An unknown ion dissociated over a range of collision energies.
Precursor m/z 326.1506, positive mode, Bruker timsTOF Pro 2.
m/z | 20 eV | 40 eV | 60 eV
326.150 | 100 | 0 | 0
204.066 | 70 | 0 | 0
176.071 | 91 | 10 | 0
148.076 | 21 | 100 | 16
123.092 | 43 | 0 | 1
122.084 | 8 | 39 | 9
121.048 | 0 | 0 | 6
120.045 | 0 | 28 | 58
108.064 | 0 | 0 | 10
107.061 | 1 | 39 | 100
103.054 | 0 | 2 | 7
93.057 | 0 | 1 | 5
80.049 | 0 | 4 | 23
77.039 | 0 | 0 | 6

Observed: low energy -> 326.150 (C18H20N3O3+) base peak; high energy -> 107.061 (C6H7N2+) base peak.
{"adduct": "[M+H]+", "fragments": "204.066 C11H10NO3+, 176.071 C10H10NO2+, 148.076 C9H10NO+, 123.092 C7H11N2+, 122.084 C7H10N2+, 120.045 C7H6NO+, 107.061 C6H7N2+, 80.049 C5H6N+", "formula": "C18H19N3O3", "smiles": "CC1Oc2ccccc2N(CC(=O)N(C)Cc2ccncc2)C1=O"}
